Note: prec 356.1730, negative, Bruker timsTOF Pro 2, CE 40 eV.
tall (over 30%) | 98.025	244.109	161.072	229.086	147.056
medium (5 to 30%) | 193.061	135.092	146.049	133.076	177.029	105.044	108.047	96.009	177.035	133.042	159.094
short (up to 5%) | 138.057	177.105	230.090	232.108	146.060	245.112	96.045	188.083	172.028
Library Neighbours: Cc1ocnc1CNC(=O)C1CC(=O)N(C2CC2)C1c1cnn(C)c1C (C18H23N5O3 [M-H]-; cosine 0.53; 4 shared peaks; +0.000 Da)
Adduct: [M-H]-
Neutral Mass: 357.1801
Formula: C18H23N5O3
Fragments: 108.047 C6H6NO-; 98.025 C4H4NO2-; 96.009 C4H2NO2-
Groups: amide; lactam; pyrazole
Smiles: Cc1cc(CNC(=O)C2CC(=O)N(C3CC3)C2c2cnn(C)c2C)on1
